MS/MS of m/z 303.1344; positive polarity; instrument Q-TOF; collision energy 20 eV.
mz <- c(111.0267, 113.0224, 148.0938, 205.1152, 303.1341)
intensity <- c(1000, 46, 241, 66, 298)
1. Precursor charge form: [M+H]+
2. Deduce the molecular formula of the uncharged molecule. C14H20F2N2OS
3. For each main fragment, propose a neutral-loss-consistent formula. 205.1152 C9H15F2N2O+, 148.0938 C7H12F2N+, 111.0267 C6H7S+
4. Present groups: amide, tertiary amine, piperidine, thiophene
5. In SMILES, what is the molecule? Cc1ccsc1CNC(=O)CN1CCC(F)(F)C(C)C1
